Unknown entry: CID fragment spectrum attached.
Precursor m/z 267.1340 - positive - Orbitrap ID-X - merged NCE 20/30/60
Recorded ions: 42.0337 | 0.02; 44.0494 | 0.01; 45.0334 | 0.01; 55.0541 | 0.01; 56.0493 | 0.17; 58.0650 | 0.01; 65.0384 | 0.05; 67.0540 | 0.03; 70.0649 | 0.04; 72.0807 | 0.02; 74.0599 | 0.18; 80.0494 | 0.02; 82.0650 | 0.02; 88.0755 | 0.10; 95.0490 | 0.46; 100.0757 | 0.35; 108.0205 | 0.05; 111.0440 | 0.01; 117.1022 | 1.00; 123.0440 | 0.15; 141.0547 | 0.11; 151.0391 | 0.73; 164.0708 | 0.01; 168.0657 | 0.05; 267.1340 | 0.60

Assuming [M+H]+, subtracting the adduct gives 267.1340 - 1.0073 = 266.1267 Da for the neutral.
Against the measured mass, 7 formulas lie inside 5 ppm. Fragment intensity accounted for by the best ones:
C13H18N2O4 +0.2 ppm, 100%
C11H20F2N2OS +1.1 ppm, 94%
C7H19N6O3P +4.1 ppm, 94%
best_formula=C13H18N2O4 ppm_error=+0.2 rdbe=6
Given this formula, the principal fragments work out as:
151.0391 C8H7O3+, loss of C5H12N2O
123.0440 C7H7O2+, loss of C6H12N2O2
117.1022 C5H13N2O+, loss of C8H6O3
100.0757 C5H10NO+, loss of C8H9NO3
95.0490 C6H7O+, loss of C7H12N2O3
74.0599 C3H8NO+, loss of C10H11NO3
56.0493 C3H6N+, loss of C10H13NO4
Matched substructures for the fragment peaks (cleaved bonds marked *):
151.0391 *C(=O)c1cc(OC)ccc1O
123.0440 *c1cc(OC)ccc1O
117.1022 *NCC1CNCCO1
100.0757 *CC1CNCCO1
What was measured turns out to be C1NCCOC1CNC(=O)c1cc(OC)ccc1O, i.e. C13H18N2O4.
